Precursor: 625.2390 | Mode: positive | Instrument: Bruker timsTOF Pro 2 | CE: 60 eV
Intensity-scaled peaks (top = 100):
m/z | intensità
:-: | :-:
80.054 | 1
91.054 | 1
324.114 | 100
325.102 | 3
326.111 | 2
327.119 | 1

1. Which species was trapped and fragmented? [2M+Na]+
2. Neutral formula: C16H19N3OS
3. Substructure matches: amide, aniline nitrogen, benzene ring, thiazole
4. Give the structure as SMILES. CCN1CCN(C(=O)Cc2csc(C)n2)c2ccccc21
